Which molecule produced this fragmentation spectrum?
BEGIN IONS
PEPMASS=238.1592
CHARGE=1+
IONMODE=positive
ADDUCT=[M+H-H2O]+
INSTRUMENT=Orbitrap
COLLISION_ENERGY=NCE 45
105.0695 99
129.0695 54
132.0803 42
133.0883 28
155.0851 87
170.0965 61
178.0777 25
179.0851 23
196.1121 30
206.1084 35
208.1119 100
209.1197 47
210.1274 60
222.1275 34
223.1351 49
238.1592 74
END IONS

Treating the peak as [M+H-H2O]+ leaves a neutral of 238.1592 + 17.0033 = 255.1625 Da.
4 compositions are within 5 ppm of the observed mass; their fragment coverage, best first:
C17H21NO +0.7 ppm, 100%
C7H19F2N7O +2.2 ppm, 92%
C14H22FNO2 -3.8 ppm, 22%
Fragment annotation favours C17H21NO, with a +0.7 ppm error and RDBE of 8.
Fragments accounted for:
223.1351 C16H17N+, loss of a methyl radical (CH3)
210.1274 C15H16N+, loss of ethylene (C2H4)
208.1119 C15H14N+, loss of C2H6
170.0965 C12H12N+, loss of C5H8
155.0851 C12H11+, loss of C5H9N
129.0695 C10H9+, loss of C7H11N
105.0695 C8H9+, loss of C9H11N
Parts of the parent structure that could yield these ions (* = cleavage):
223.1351 *c1cccc(C#CC2(*)CCCC3NCCC32)c1
Result: UNII-3I7Q54OZV9 | C17H21NO | Cc1cccc(C#CC2(O)CCCC3NCCC32)c1
